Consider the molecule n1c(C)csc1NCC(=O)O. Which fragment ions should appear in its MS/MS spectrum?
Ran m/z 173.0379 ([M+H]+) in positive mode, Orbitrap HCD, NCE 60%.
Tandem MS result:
44.9791=16, 46.9948=5, 48.0026=7, 61.0103=5, 72.0024=4, 73.0102=33, 78.9967=4, 86.0056=3 C3H4NS+, 97.0073=16, 100.0211=100 C4H6NS+, 114.0241=15 C4H6N2S+, 127.0320=25 C5H7N2S+, 137.0161=4 C6H5N2S+
